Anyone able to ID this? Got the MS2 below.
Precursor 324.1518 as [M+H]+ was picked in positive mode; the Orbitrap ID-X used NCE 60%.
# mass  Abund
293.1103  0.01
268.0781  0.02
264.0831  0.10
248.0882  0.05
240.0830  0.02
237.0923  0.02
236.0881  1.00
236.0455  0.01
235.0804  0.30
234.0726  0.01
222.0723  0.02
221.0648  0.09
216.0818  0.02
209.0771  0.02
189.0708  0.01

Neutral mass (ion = [M+H]+): 324.1518 - 1.0073 = 323.1445 Da.
Mass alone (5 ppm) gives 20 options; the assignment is C19H18FN3O, error +3.5 ppm, RDBE 12.
Working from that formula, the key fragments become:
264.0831 C17H11FNO+, loss of C2H8N2
248.0882 C17H11FN+, loss of C2H8N2O
236.0881 C16H11FN+, loss of C3H8N2O
235.0804 C16H10FN+, loss of C3H9N2O
221.0648 C15H8FN+, loss of C4H11N2O
Annotated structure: Rucaparib (C19H18FN3O), CNCc1ccc(-c2[nH]c3cc(F)cc4c3c2CCNC4=O)cc1
